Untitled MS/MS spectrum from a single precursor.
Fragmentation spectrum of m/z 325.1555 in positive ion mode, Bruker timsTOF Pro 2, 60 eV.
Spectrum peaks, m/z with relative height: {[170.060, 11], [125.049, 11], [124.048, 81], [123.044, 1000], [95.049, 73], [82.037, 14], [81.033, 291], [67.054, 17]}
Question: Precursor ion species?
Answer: [M+H]+
Question: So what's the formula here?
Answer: C19H20N2O3
Question: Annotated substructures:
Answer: amide; benzene ring; piperidine; furan
Question: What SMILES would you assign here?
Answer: c1c(C)oc(C)c1C(=O)N1CCC(c2nc3ccccc3o2)CC1
